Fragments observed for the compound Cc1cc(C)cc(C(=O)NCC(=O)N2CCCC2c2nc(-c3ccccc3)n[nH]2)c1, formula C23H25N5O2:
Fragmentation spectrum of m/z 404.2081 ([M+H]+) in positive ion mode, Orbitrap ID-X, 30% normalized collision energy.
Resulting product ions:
>30%:
215.1291 [C12H15N4+]
5-30%:
70.0649 [C4H8N+] / 133.0646 [C9H9O+] / 146.0711 [C8H8N3+]
<5%:
190.0860 [C11H12NO2+] / 198.1026 [C12H12N3+]
